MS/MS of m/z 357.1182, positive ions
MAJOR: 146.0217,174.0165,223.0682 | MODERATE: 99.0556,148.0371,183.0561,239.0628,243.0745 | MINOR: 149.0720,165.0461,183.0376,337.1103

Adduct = [M+H]+
Formula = C15H15F3N4O3
Groups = amide, alcohol, pyridine, pyrrolidine, pyrazole, trifluoromethyl
Smiles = Cn1cc(OC2CN(C(=O)c3ccncc3C(F)(F)F)CC2O)cn1
Instrument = Bruker timsTOF Pro 2
Collision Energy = 40 eV
Ccs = 178.0
